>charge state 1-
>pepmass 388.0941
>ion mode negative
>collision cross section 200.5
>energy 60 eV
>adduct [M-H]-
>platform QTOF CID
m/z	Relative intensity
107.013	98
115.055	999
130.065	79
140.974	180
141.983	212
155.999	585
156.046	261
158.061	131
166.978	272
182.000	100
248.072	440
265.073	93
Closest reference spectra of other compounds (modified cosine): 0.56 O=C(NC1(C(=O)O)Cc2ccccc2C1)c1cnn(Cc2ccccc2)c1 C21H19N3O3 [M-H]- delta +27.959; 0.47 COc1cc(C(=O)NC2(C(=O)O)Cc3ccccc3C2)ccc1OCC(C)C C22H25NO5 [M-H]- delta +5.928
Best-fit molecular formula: C20H20ClNO5
Functional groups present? carboxylic acid; amide; methoxy; benzene ring; aryl chloride
Structure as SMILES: CCOc1c(Cl)cc(C(=O)NC2(C(=O)O)Cc3ccccc3C2)cc1OC
What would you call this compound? 2-(3-chloro-4-ethoxy-5-methoxybenzamido)-2,3-dihydro-1H-indene-2-carboxylic acid
